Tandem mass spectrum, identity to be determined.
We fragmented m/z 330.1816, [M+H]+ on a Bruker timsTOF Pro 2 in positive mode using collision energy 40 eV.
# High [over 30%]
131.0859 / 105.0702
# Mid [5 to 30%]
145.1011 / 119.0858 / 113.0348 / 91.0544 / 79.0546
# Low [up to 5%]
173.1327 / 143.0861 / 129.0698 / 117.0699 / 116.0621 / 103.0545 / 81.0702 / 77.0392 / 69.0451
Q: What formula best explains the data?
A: C18H23N3O3
Q: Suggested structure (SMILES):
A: Cc1ccc(C2C(C)CCCN2C(=O)Cn2nc(C)oc2=O)cc1
